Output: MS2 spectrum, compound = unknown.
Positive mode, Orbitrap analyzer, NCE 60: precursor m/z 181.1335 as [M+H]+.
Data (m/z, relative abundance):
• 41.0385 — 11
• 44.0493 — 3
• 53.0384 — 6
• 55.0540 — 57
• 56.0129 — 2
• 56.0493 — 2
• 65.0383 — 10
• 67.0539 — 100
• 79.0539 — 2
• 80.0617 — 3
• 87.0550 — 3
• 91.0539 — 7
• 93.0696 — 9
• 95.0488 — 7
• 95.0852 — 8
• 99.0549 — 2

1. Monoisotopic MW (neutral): 180.1263
2. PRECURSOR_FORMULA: C10H17N2O+
3. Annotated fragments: 67.0539 C5H7+; 55.0540 C4H7+; 41.0385 C3H5+
4. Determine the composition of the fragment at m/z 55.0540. C4H7+
5. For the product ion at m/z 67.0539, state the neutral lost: C5H10N2O
6. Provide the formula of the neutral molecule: C10H16N2O
7. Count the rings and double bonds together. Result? 4
8. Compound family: Azolines / Oxazolines
9. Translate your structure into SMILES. C1CC1C(NC1=NCCO1)C1CC1
10. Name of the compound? Rilmenidine
